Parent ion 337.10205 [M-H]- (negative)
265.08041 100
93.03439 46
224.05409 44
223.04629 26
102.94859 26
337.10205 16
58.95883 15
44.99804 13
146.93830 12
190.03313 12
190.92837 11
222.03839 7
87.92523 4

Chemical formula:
C19H18N2O2S
Annotate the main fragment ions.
265.08041 C16H13N2S-; 93.03439 C6H5O-
Resolved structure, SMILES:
Cc1nc(-c2ccc(NC(=O)C(C)Oc3ccccc3)cc2)cs1
Which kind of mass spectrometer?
Orbitrap ID-X, MSn scans merged into one pseudo-MS2
Energy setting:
merged NCE 20/30/40/60
